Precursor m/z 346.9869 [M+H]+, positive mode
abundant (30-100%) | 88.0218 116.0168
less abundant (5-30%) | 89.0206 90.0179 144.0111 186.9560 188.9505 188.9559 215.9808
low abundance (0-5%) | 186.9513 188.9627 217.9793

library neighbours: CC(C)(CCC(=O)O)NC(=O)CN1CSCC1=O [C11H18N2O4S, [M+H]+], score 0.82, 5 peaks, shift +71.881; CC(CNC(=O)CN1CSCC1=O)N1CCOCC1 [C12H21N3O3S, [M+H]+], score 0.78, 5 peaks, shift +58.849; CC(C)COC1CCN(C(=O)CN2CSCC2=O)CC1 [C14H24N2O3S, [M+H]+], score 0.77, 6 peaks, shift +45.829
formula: C12H12BrFN2O2S
rdbe: 7
smiles: C(NC(=O)CN1CSCC1=O)c1cc(F)ccc1Br
instrument: Bruker timsTOF Pro 2
collision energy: 40 eV
ccs: 167.9
